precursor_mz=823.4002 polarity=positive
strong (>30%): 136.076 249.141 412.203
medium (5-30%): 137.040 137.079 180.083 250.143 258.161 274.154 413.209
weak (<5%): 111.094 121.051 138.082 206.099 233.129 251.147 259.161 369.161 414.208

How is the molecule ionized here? [2M+H]+
What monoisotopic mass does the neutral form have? 411.1958
MolecularFormula: C23H26FN3O3
Fragment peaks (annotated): 412.203 C23H27FN3O3+; 258.161 C15H20N3O+; 233.129 C13H17N2O2+
Give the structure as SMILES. COc1ccccc1N1CCC(N2CCN(C(=O)c3ccc(C)c(F)c3)CC2)C1=O
MS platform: Bruker timsTOF Pro 2
CE: 60 eV
Collision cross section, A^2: 284.8
